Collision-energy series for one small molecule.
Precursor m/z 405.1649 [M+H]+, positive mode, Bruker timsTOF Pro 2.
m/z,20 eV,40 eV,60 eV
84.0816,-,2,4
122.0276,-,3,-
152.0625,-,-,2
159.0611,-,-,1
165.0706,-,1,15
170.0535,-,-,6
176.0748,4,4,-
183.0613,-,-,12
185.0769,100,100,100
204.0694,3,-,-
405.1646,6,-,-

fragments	185.0769 C13H10F+, 183.0613 C13H8F+
formula	C21H25FN2O3S
smiles	CCS(=O)(=O)N1CCC(C(=O)NCc2ccc(-c3ccccc3)cc2F)CC1
